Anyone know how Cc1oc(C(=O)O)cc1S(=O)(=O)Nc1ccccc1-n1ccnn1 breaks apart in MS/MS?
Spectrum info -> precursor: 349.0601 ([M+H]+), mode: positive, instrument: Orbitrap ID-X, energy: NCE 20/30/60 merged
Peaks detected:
| Peak m/z | rel_int | label |
| :-: | :-: | :-: |
| 104.0490 | 22 |  |
| 105.0568 | 5 |  |
| 131.0600 | 59 |  |
| 132.0680 | 100 |  |
| 160.0742 | 6 | C8H8N4+ |
| 173.0342 | 6 |  |
| 188.9851 | 7 | C6H5O5S+ |
